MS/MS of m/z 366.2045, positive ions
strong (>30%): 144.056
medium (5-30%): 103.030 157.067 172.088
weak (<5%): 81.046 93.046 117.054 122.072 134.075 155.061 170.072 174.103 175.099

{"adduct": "[M+H]+", "formula": "C19H23N7O", "name": "4-[(3R)-3-[(6-cyanopyridin-2-yl)amino]pyrrolidin-1-yl]-N,N,5,6-tetramethylpyrimidine-2-carboxamide", "smiles": "Cc1nc(C(=O)N(C)C)nc(N2CCC(Nc3cccc(C#N)n3)C2)c1C", "instrument": "Bruker timsTOF Pro 2", "collision_energy": "60 eV", "ccs": "182.8"}
